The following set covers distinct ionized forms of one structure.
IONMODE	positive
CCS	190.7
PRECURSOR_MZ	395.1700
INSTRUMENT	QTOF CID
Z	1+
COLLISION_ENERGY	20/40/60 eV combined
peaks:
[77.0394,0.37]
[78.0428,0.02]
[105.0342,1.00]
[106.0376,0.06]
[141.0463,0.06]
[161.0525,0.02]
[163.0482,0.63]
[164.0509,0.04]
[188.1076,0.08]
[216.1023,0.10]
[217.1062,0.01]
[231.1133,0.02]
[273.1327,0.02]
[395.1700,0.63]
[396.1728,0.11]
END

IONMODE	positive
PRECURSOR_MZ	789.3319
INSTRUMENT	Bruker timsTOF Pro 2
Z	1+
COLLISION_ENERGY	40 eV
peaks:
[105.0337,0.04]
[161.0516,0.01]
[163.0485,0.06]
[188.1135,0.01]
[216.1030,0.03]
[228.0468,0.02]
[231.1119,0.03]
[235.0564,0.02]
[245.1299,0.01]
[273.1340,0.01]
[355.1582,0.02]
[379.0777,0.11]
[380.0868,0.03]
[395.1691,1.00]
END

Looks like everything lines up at 394.1627 from 395.1700 as [M+H]+, 394.1623 from 789.3319 as [2M+H]+ neutral.
Q: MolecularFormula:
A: C19H21F3N4O2
Q: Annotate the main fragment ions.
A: from the [2M+H]+ precursor, 395.1691 C19H22F3N4O2+; 105.0337 C7H5O+
Q: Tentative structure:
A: Cn1cc(CNC(=O)C2CCN(C(=O)c3ccccc3)CC2)c(C(F)(F)F)n1
